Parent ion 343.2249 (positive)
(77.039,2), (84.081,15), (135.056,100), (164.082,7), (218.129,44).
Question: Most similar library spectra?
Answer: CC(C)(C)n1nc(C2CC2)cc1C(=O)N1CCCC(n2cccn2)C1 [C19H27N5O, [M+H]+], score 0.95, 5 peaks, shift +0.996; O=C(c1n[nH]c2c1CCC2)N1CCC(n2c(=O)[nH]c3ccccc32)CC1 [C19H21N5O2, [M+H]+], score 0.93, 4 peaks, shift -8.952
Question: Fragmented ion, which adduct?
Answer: [M+H]+
Question: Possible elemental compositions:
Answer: C15H27FN6O2 (-1.0 ppm), C17H30F4O2 (-1.7 ppm), C18H26N6O (+2.4 ppm), C15H32F2N2O2S (+6.9 ppm), C11H31N6O4P (+9.3 ppm); 25 CHNOPSFCl formulas within 10 ppm
Question: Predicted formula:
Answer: C18H26N6O
Question: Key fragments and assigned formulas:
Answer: 218.129 C12H16N3O+; 164.082 C8H10N3O+; 135.056 C7H7N2O+; 84.081 C5H10N+
Question: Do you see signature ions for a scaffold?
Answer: 84.081 = tetrahydropyridinium (piperidine type)
Question: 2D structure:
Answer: CC(C)(C)n1nc(C(=O)N2CCCC(n3cncn3)C2)cc1C1CC1
Question: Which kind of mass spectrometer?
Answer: Bruker timsTOF Pro 2
Question: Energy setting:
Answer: 40 eV
Question: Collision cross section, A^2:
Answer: 183.8
